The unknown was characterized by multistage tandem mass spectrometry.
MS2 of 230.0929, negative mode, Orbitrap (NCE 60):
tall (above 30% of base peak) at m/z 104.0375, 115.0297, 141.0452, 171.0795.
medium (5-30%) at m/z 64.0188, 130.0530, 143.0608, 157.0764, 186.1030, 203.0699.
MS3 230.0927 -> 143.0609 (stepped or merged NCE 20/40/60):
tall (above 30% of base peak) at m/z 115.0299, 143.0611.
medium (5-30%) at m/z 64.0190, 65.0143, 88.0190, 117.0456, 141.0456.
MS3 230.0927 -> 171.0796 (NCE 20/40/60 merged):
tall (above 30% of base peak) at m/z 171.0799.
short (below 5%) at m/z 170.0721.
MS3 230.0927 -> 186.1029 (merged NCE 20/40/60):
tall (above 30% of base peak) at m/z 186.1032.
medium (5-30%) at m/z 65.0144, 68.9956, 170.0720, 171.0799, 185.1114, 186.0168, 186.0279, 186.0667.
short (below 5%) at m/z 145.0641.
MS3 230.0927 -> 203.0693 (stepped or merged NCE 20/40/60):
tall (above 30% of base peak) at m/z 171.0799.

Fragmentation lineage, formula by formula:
C12H12N3O2- -(C3H5NO2)-> C9H7N2-
C12H12N3O2- -(C2H3O2)-> C10H9N3-
C12H12N3O2- -(CO2)-> C11H12N3-
C12H12N3O2- -(C2H3)-> C10H9N3O2-
1. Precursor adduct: [M-H]-
2. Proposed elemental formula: C12H13N3O2
3. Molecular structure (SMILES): Cc1nn(C)c2nc(C3CC3)cc(C(=O)O)c12
